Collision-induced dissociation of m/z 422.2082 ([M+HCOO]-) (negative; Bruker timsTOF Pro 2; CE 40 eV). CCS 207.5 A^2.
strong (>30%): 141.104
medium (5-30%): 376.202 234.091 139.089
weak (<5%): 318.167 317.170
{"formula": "C23H27N3O2", "fragments": "376.202 C23H26N3O2-, 234.091 C16H12NO-, 141.104 C7H13N2O-, 139.089 C7H11N2O-", "smiles": "CC(=O)NC1CCCN(C(=O)CN2CCc3c(-c4ccccc4)cccc32)C1"}
